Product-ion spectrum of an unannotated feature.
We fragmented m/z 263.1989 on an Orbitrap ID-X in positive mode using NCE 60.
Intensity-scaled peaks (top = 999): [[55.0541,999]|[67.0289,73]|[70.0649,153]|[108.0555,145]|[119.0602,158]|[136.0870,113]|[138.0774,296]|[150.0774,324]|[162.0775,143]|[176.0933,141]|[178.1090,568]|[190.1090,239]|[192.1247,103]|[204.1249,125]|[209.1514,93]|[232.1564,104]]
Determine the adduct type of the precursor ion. [M+H]+. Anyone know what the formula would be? C13H22N6. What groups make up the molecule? secondary amine; aniline nitrogen; pyrrolidine; pyrimidine. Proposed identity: Adriforant. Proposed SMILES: C1C(NC)CCN1c1cc(NCC2CC2)nc(N)n1.
